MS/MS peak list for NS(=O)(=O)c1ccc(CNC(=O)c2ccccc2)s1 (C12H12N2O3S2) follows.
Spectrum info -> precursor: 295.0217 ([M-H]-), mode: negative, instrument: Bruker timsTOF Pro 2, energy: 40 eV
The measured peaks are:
big peaks, >30%: 77.964. mid-size peaks, 5-30%: 120.046	161.969	214.033.
CCS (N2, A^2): 172.5
